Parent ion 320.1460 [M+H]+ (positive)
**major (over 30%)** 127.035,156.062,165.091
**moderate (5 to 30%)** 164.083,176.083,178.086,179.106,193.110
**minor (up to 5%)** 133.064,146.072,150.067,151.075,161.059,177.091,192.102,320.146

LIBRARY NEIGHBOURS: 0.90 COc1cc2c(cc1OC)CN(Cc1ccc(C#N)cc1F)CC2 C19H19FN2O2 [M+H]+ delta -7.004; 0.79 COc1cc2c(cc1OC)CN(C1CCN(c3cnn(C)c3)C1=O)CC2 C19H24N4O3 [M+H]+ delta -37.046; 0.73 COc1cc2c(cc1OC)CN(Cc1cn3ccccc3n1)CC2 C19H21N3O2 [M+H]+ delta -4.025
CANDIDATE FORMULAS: C13H25N3O2S2 (-0.3 ppm), C18H19F2NO2 (+1.1 ppm), C15H26ClNO2S (+4.5 ppm), C7H23Cl2N9O (-4.8 ppm); 19 CHNOPSFCl formulas within 5 ppm
FORMULA: C18H19F2NO2
FRAGMENTS: 179.106 C11H15O2+, 165.091 C10H13O2+, 164.083 C10H12O2+, 156.062 C8H8F2N+, 127.035 C7H5F2+
RDBE: 9
SMILES: COc1cc2c(cc1OC)CN(Cc1cc(F)cc(F)c1)CC2
INSTRUMENT: Orbitrap ID-X
COLLISION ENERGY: 45% (normalized)
